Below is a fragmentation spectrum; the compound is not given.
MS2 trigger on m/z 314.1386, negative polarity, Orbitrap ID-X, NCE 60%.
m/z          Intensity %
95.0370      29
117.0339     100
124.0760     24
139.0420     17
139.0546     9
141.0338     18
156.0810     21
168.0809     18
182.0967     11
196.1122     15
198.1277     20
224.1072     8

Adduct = [M-H]-
Precursor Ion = C18H20NO4-
Fragments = 198.1277 C14H16N-; 168.0809 C12H10N-; 156.0810 C11H10N-
Formula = C18H21NO4
Name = ethyl 4-hydroxy-2-methyl-6-oxo-5-phenyl-1-propyl-1,6-dihydro-3-pyridinecarboxylate
Smiles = CCCn1c(C)c(C(=O)OCC)c(O)c(-c2ccccc2)c1=O
